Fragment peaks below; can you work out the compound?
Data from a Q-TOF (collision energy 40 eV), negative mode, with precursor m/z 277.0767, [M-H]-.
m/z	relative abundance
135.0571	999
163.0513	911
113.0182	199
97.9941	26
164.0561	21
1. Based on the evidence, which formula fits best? C12H14N4O2S
2. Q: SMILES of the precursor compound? Cc1csc(NC(=O)Cc2c(C)nc(C)[nH]c2=O)n1
